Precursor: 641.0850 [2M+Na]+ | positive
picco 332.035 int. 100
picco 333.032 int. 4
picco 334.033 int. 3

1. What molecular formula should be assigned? C14H12FNO4S
2. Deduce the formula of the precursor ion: C28H24F2N2NaO8S2+
3. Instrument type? Bruker timsTOF Pro 2
4. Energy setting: stepped 20/40/60 eV
5. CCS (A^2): 234.4
